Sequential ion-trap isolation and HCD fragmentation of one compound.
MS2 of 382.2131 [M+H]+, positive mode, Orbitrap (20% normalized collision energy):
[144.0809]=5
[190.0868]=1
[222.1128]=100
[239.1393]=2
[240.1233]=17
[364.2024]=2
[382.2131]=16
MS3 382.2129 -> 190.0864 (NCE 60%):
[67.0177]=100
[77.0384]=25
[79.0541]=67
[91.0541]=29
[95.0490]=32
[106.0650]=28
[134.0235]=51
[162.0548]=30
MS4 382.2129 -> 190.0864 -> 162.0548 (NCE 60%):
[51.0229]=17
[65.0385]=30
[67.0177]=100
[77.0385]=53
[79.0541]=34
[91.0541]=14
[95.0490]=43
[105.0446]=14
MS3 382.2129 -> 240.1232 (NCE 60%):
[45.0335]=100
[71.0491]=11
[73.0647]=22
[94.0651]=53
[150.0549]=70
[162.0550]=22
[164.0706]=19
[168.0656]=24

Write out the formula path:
C22H28N3O3+ -(C11H16N2O)-> C11H12NO2+ -(C2H4)-> C9H8NO2+
{"formula": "C22H27N3O3", "smiles": "COCCCn1c(C)cc(C)c(C(=O)NCCc2c[nH]c3ccccc23)c1=O"}
